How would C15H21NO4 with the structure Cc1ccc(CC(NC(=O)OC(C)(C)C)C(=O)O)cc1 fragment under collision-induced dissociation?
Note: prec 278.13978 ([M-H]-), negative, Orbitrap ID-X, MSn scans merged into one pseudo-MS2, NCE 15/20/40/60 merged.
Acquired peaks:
41.99839 : 100 CNO-
98.99633 : 2 C3HNO3-
105.07111 : 21 C8H9-
117.07120 : 41 C9H9-
132.08202 : 3 C9H10N-
161.06079 : 97 C10H9O2-
204.06597 : 66 C11H10NO3-
